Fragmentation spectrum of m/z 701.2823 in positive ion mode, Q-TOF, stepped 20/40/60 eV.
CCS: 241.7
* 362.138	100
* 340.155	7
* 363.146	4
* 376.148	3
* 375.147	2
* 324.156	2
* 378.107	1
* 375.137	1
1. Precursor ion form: [2M+Na]+
2. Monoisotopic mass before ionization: 339.1471
3. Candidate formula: C20H21NO4
